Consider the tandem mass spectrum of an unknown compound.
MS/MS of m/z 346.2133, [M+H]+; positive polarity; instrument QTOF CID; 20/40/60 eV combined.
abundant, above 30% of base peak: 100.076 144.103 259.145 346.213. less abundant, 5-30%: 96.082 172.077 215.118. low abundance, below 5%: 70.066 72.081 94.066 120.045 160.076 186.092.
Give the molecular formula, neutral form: C19H27N3O3
Any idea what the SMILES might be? OC(CN1CCOCC1)CN1CCC(c2nc3ccccc3o2)CC1
Identified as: 1-[4-(1,3-benzoxazol-2-yl)piperidin-1-yl]-3-(morpholin-4-yl)propan-2-ol
